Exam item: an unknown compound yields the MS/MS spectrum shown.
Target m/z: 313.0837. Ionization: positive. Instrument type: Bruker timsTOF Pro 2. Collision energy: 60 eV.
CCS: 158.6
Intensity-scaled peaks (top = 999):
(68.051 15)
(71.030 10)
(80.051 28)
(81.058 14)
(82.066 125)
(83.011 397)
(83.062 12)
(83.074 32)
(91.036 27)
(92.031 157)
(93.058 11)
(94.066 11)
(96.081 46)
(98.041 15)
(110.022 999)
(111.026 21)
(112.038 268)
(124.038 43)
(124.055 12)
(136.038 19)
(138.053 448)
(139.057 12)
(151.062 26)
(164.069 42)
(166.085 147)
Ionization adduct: [M+H]+
Molecular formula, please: C11H15F3N2O3S
Report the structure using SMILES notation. O=S(=O)(NC1CCN(CC(F)(F)F)CC1)c1ccco1
